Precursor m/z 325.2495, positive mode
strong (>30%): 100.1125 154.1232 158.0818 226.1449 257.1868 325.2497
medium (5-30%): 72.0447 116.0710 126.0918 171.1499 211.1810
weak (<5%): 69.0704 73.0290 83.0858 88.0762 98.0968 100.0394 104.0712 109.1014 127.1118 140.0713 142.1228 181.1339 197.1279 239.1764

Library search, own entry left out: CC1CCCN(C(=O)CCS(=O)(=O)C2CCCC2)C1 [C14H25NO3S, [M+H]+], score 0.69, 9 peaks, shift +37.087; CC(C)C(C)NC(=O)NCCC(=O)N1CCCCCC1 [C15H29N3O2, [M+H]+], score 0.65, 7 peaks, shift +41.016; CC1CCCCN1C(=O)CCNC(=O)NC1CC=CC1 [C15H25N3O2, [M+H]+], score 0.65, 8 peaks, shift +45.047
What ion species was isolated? [M+H]+
Best-fit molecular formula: C18H32N2O3
Fragment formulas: 257.1868 C13H25N2O3+, 226.1449 C12H20NO3+, 158.0818 C7H12NO3+, 154.1232 C9H16NO+, 100.1125 C6H14N+
Please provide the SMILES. CCC(OC1CCCC1)C(=O)NCCC(=O)N1CCCCCC1
Instrument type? Bruker timsTOF Pro 2
Energy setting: stepped 20/40/60 eV
Collision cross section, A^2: 186.5
